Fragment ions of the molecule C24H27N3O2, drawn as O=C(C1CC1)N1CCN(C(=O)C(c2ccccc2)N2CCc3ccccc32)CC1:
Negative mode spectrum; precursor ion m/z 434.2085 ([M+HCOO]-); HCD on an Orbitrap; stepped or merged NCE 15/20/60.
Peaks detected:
strong	44.9977
medium	208.0758 / 388.1941 / 282.0798
weak	233.0788 / 252.0663 / 232.0755 / 350.0684 / 280.0608 / 236.0708
